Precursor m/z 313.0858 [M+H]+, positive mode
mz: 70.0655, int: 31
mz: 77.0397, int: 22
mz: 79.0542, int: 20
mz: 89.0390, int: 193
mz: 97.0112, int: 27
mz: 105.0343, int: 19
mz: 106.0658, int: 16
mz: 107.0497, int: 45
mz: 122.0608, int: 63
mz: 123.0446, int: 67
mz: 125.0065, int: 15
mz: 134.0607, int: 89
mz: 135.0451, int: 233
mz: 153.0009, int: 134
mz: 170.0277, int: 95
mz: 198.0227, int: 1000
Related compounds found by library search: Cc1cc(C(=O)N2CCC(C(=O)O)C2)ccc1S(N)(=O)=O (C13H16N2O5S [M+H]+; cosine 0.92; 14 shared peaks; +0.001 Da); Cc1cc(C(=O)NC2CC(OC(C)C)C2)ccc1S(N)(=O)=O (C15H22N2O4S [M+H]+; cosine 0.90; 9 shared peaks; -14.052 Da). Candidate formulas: C19H14F2S (+0.3 ppm), C13H16N2O5S (+1.7 ppm), C19H11F3O (+7.4 ppm); 69 CHNOPSFCl formulas within 10 ppm. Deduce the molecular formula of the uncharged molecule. C13H16N2O5S. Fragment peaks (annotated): 198.0227 C8H8NO3S+; 153.0009 C7H5O2S+; 89.0390 C7H5+. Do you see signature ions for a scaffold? 77.0397 = phenyl, 70.0655 = pyrrolinium (proline/pyrrolidine immonium). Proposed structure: Cc1cc(C(=O)N2CCCC2C(=O)O)ccc1S(N)(=O)=O. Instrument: Bruker timsTOF Pro 2. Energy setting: 40 eV. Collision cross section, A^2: 174.2.
